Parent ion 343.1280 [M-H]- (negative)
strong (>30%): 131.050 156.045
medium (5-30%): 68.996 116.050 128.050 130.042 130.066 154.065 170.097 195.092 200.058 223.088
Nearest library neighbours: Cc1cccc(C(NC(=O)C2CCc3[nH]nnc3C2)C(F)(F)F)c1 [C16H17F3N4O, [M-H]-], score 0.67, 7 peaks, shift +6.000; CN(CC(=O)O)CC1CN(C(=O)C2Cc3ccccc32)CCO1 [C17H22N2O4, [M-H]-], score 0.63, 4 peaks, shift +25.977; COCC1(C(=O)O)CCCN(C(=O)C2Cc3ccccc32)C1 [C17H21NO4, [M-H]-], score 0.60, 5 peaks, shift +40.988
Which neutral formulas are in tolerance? C12H29N2O3PS2 (-1.3 ppm), C16H19F3N2O3 (+1.5 ppm), C13H26ClFN2O3S (+4.7 ppm), C19H18F2N2O2 (+4.8 ppm), C10H22ClFN6O4 (-6.5 ppm); 71 CHNOPSFCl formulas within 10 ppm
What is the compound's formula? C16H19F3N2O3
Major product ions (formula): 170.097 C12H12N-; 131.050 C9H7O-; 128.050 C9H6N-; 116.050 C8H6N-; 68.996 CF3-
Identify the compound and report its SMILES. CC(=O)N1CC(O)CC1C(=O)NC(c1cccc(C)c1)C(F)(F)F
Which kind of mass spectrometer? Bruker timsTOF Pro 2
Collision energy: 60 eV
CCS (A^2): 175.6
